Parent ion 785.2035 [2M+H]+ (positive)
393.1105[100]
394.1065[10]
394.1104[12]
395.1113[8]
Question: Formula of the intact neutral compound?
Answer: C19H15F3N2O4
Question: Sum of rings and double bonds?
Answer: 12
Question: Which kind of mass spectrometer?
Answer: Bruker timsTOF Pro 2
Question: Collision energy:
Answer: 20 eV
Question: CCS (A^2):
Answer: 269.4
